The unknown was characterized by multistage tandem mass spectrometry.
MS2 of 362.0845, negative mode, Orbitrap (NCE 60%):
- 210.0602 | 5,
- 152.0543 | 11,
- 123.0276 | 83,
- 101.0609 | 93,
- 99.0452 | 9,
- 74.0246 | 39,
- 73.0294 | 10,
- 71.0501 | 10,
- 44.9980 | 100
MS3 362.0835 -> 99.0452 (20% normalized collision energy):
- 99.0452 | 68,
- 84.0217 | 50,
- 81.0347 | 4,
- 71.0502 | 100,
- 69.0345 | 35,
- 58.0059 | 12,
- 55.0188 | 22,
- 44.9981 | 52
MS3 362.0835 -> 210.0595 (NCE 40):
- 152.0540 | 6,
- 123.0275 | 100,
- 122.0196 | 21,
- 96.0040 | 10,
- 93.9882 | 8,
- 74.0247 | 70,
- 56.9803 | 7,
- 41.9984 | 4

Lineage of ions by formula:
C15H21ClNO5S- -(C10H14ClNO3S)-> C5H7O2-
C15H21ClNO5S- -(C5H9ClO3)-> C10H12NO2S-
1. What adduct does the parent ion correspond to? [M+HCOO]-
2. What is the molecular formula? C14H20ClNO3S
3. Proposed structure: O=C(NCCCCc1ccc(Cl)s1)C(O)C1(O)CCC1
